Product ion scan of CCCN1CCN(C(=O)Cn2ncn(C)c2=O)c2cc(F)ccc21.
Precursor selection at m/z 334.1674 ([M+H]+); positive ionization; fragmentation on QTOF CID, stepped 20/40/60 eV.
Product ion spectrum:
112.051 : 100 = C4H6N3O+ | 122.072 : 42 | 136.087 : 18 | 137.052 : 7 | 137.096 : 8 | 140.046 : 17 = C5H6N3O2+ | 145.076 : 4 = C9H9N2+ | 149.052 : 5 = C8H6FN2+ | 150.060 : 10 = C8H7FN2+ | 151.068 : 7 = C8H8FN2+ | 164.073 : 8 | 165.083 : 88 = C9H10FN2+ | 166.082 : 3 | 194.122 : 28 = C11H15FN2+ | 207.130 : 17 = C12H16FN2+ | 334.168 : 33 = C16H21FN5O2+
Ion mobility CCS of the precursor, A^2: 171.1
